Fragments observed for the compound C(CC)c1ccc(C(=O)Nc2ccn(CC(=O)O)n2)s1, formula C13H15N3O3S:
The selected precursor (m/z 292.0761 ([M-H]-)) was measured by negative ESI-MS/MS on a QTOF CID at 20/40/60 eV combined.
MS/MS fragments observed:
168.0488 100 C8H10NOS-
248.0861 15 C12H14N3OS-
292.0760 13 C13H14N3O3S-
125.0426 11 C7H9S-
193.0443 3
CCS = 243.9
